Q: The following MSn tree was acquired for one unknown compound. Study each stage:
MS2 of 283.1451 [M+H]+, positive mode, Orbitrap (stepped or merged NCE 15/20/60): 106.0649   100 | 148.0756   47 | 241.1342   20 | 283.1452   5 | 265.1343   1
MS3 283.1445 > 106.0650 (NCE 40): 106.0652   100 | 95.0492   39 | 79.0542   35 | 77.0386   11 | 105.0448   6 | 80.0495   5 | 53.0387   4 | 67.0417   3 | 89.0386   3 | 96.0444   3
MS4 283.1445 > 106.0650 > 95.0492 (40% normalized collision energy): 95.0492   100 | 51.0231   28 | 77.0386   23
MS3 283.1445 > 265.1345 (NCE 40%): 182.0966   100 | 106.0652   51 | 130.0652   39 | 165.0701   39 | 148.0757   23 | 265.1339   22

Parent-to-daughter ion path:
C17H19N2O2+ -(C10H11NO2)-> C7H8N+
C17H19N2O2+ -(H2O)-> C17H17N2O+
Formula	C17H18N2O2
Smiles	CC(=O)Nc1ccc(Cc2ccc(NC(C)=O)cc2)cc1
Name	4',4''-Methylenebis(acetanilide)
